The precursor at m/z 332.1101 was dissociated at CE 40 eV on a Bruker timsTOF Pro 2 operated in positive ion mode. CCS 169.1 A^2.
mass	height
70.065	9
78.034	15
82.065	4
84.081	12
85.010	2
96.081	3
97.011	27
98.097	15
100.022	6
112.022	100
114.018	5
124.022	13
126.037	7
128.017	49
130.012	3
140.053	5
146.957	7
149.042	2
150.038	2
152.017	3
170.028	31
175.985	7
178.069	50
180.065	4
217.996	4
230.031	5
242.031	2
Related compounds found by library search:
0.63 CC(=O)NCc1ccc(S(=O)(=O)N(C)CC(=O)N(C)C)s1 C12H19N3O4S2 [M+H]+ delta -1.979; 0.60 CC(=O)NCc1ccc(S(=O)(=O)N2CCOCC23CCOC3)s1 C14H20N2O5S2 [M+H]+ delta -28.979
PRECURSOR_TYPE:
[M+H]+
Molecule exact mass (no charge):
331.1024
Which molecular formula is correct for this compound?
C13H21N3O3S2
Elemental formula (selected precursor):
C13H22N3O3S2+
Write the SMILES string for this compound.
CNCC1CCCN1S(=O)(=O)c1ccc(CNC(C)=O)s1
Name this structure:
N-{[5-({2-[(methylamino)methyl]pyrrolidin-1-yl}sulfonyl)thiophen-2-yl]methyl}acetamide
